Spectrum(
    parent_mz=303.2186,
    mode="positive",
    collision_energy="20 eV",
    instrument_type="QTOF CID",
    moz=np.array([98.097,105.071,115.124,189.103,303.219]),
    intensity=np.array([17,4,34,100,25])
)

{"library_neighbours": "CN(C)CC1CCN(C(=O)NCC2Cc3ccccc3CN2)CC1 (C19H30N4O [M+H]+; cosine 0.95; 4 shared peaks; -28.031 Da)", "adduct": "[M+H]+", "candidate_formulas": "C17H26N4O (+2.2 ppm), C16H31ClN2O (-3.9 ppm), C14H30N4OS (-9.0 ppm); 9 CHNOPSFCl formulas within 10 ppm", "formula": "C17H26N4O", "fragments": "189.103 C11H13N2O+; 115.124 C6H15N2+; 105.071 C8H9+; 98.097 C6H12N+", "smiles": "NCC1CCN(C(=O)NCC2Cc3ccccc3CN2)CC1"}
